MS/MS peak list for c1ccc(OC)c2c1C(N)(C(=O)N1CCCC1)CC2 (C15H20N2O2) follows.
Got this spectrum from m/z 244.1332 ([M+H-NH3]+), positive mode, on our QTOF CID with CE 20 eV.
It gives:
72.0812   11
98.0603   15
115.0547   3
145.0653   33
147.0810   7
173.0605   24
175.0762   13
216.1398   17
244.1339   100
